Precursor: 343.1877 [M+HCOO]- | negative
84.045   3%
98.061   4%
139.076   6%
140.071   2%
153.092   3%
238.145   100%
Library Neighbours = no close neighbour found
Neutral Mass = 298.1893
Candidate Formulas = C15H26N2O4 (+0.8 ppm), C12H27FN2O5 (-3.0 ppm), C10H27ClN6O2 (+3.7 ppm), C16H27FN2S (+5.4 ppm), C15H27ClN4 (-9.8 ppm); 17 CHNOPSFCl formulas within 10 ppm
Formula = C15H26N2O4
Fragments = 238.145 C13H20NO3-; 139.076 C8H11O2-; 98.061 C5H8NO-
Smiles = NC(=O)CC1(O)CCCN(C(=O)CCC2CCOCC2)C1
Instrument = Bruker timsTOF Pro 2
Collision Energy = 40 eV
Ccs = 181.2
